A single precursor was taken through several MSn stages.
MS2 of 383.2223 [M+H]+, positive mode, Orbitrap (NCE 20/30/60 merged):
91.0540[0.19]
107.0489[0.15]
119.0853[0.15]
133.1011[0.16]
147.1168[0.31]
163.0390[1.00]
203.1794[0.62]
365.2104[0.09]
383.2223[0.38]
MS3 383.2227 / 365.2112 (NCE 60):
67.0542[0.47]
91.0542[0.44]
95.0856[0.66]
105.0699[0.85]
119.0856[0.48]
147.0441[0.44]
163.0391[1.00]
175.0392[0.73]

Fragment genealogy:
C24H31O4+, minus H2O gives C24H29O3+
Formula	C24H30O4
Class	Phenylpropanoids and polyketides > Coumarins and derivatives
Name	Gummosin
Smiles	C=C1CCC2C(C)(C)C(O)CCC2(C)C1COc1ccc2ccc(=O)oc2c1
Main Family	Apiaceae
